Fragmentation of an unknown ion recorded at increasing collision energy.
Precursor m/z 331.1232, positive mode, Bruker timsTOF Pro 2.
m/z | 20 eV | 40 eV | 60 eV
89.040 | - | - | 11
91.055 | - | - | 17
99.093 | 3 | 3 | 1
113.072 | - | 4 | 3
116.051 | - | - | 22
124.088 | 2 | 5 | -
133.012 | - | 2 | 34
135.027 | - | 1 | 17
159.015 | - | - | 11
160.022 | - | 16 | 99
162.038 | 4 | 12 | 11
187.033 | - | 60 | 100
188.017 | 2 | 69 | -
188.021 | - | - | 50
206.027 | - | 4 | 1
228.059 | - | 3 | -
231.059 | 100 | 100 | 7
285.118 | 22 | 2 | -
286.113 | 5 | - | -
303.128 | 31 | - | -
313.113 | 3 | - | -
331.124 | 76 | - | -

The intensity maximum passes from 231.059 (C12H11N2OS+) at low energy to 187.033 (C10H7N2S+) at high energy.
- Which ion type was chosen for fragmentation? [M+H]+
- What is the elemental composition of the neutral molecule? C16H18N4O2S
- Translate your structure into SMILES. c1ccc(-c2csc(C(=O)NCCN3CCNC(=O)C3)n2)cc1
